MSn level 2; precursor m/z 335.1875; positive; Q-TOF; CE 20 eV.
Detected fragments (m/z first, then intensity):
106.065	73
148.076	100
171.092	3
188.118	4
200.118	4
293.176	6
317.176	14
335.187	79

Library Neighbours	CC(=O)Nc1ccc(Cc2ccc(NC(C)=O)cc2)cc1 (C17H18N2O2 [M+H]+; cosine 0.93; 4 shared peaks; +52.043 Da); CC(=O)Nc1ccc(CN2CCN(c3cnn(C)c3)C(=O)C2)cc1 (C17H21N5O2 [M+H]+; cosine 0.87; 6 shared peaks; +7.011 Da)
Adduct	[M+H]+
Candidate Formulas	C20H22N4O (+2.6 ppm), C19H27ClN2O (-2.9 ppm), C20H30S2 (+4.0 ppm), C9H24F2N6O5 (+7.8 ppm); 31 CHNOPSFCl formulas within 10 ppm
Formula	C20H22N4O
Rdbe	12
Name	N-{4-[({2-[4-(1H-pyrazol-1-yl)phenyl]ethyl}amino)methyl]phenyl}acetamide
Smiles	c1(-n2cccn2)ccc(CCNCc2ccc(NC(C)=O)cc2)cc1
